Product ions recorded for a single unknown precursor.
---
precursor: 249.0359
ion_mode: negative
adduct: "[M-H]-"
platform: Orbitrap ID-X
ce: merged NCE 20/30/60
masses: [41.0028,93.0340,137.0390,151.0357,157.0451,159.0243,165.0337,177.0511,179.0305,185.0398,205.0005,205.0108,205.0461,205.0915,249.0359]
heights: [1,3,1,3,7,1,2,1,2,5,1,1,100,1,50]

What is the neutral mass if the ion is [M-H]-? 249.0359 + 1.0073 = 250.0432 Da.
16 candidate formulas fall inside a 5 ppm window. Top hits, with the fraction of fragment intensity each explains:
C7H9F2N4O2P +0.2 ppm, 20%
C6H5F3N6O2 +2.3 ppm, 20%
C13H8F2O3 -3.9 ppm, 99%
m/z 177.0511 fits C11H7F2- from C13H8F2O3 but has no sub-formula in C6H5F3N6O2.
The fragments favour C13H8F2O3 (-3.9 ppm; RDBE 9).
The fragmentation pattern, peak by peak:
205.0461 C12H7F2O-, loss of carbon dioxide (CO2)
185.0398 C12H6FO-, loss of CHFO2
157.0451 C11H6F-, loss of C2HFO3
93.0340 C6H5O-, loss of C7H2F2O2
Rough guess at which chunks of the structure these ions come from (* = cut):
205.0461 *c1cc(-c2ccc(F)cc2F)ccc1O
93.0340 *c1ccc(O)c(*)c1
Hit: diflunisal, C13H8F2O3, c1cc(F)cc(F)c1-c1ccc(O)c(C(=O)O)c1
Some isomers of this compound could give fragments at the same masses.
